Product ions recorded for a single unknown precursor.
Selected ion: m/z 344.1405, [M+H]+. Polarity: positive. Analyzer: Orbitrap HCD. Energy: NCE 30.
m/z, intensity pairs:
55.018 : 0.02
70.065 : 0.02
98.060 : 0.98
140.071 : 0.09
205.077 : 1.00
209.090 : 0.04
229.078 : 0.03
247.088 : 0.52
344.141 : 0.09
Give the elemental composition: C18H18FN3O3
SMILES: O=C(CC1CCCC(=O)N1)Nc1ccc(Oc2ccccc2F)nc1
